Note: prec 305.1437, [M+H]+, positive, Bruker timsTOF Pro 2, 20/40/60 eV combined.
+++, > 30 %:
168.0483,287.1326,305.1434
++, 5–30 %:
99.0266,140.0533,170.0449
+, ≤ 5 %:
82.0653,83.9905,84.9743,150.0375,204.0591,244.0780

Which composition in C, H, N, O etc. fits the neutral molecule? C15H20N4OS
Precursor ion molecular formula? C15H21N4OS+
Annotated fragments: 287.1326 C15H19N4S+, 168.0483 C8H10NOS+, 150.0375 C8H8NS+, 140.0533 C7H10NS+
Suggested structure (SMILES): CC(C)Cc1nc(C(=O)Nc2cc(C3CC3C)n[nH]2)cs1
Q: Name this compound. N-[3-(2-methylcyclopropyl)-1H-pyrazol-5-yl]-2-(2-methylpropyl)-1,3-thiazole-4-carboxamide
